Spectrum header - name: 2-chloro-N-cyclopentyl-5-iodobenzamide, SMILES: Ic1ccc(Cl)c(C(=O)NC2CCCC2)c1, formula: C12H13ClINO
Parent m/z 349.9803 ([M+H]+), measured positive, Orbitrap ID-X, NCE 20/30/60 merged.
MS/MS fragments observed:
44.013 <22> [CH2NO+], 69.069 <6> [C5H9+], 112.007 <15> [C6H5Cl+], 128.002 <5>, 137.986 <5> [C7H3ClO+], 138.994 <15> [C7H4ClO+], 155.013 <3> [C7H6ClNO+], 264.891 <38> [C7H3ClIO+], 281.918 <100> [C7H6ClINO+], 349.980 <59> [C12H14ClINO+]
